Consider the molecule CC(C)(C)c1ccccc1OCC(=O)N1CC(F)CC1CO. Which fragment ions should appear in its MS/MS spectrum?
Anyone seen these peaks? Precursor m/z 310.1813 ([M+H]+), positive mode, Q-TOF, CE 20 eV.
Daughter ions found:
Mass  intensity
310.183  10
254.120  100
236.109  8
132.082  4
102.072  3
